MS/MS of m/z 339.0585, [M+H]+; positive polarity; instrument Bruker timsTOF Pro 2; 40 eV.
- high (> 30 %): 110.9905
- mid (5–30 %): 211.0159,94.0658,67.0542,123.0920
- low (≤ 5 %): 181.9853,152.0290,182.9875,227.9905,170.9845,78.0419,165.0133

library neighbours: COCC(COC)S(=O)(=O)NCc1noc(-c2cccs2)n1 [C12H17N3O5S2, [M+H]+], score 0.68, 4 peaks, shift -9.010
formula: C13H14N4O3S2
fragments: 211.0159 C8H7N2O3S+, 152.0290 C6H6N3S+, 110.9905 C5H3OS+, 94.0658 C6H8N+, 67.0542 C5H7+
smiles: N#CC1CCC(S(=O)(=O)NCc2noc(-c3cccs3)n2)C1
